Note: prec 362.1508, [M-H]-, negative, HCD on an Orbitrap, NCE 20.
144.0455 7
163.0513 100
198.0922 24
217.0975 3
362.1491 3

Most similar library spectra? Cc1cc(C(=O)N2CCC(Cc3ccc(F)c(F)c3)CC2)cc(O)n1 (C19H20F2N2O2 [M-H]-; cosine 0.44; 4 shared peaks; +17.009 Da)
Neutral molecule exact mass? 363.1583
Which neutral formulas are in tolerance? C21H21N3O3 (-0.6 ppm), C13H23ClFN7O2 (-1.4 ppm), C17H25F3NO2P (+1.6 ppm), C10H26FN5O6S (-1.9 ppm), C15H26ClF4NO2 (-2.0 ppm); 31 CHNOPSFCl formulas within 5 ppm
Formula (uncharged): C21H21N3O3
Precursor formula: C21H20N3O3-
Peak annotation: 198.0922 C13H12NO-; 163.0513 C8H7N2O2-; 144.0455 C9H6NO-
What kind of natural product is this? Alkaloids; Anthranilic acid alkaloids; Benzodiazepine alkaloids
Predicted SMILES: CC1(C)C=CN2C(=O)C3=CCCN3C(=O)C2CC12Nc1ccccc1C2=O
Common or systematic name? Austamide
What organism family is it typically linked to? Trichocomaceae
